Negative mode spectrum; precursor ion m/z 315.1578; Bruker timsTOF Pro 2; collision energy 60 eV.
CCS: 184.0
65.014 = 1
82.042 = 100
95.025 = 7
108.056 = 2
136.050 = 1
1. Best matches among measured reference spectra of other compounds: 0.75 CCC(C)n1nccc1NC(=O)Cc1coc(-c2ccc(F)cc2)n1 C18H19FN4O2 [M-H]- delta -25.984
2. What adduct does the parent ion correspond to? [M-H]-
3. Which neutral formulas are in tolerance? C17H23F3O2 (+0.2 ppm), C15H20N6O2 (+1.0 ppm), C10H20F4N6O (+5.1 ppm), C9H25ClN6O4 (+7.9 ppm); 31 CHNOPSFCl formulas within 10 ppm
4. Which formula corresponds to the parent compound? C15H20N6O2
5. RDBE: 9
6. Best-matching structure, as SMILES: Cc1noc(C2CCN(C(=O)Nc3ccnn3C3CCC3)C2)n1
7. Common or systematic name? N-(1-cyclobutyl-1H-pyrazol-5-yl)-3-(3-methyl-1,2,4-oxadiazol-5-yl)pyrrolidine-1-carboxamide
